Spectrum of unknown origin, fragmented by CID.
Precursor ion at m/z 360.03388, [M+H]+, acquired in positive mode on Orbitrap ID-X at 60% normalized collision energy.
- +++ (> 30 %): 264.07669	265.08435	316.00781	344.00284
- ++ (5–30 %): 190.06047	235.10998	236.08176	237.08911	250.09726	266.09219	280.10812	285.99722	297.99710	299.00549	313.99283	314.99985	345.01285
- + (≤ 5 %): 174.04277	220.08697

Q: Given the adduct [M+H]+, what is the neutral mass? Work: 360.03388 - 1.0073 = 359.0266 Da.
The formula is C16H14BrN3O2 (-0.9 ppm, RDBE 11).
Product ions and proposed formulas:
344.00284 C15H11BrN3O2+, loss of CH4
316.00781 C14H11BrN3O+, loss of C2H4O
313.99283 C14H9BrN3O+, loss of C2H6O
285.99722 C13H9BrN3+, loss of C3H6O2
280.10812 C16H14N3O2+, loss of hydrogen bromide (BrH)
265.08435 C15H11N3O2+, loss of CH4Br
264.07669 C15H10N3O2+, loss of CH5Br
236.08176 C14H10N3O+, loss of C2H5BrO
190.06047 C9H8N3O2+, loss of C7H7Br
Structural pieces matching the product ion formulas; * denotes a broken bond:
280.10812 *c1cccc(Nc2ncnc3cc(OC)c(OC)cc23)c1
Correct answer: COc1cc2ncnc(Nc3cccc(Br)c3)c2cc1OC with formula C16H14BrN3O2
What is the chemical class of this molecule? Diazanaphthalenes / Benzodiazines
